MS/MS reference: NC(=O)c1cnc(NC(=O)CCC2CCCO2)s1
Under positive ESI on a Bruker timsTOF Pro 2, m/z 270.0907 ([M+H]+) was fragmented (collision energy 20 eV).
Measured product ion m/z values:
**tall (> 30 %)** 127.0756	144.0229
**medium (5–30 %)** 81.0702	85.0288	270.0909
**short (≤ 5 %)** 79.0544	109.0650
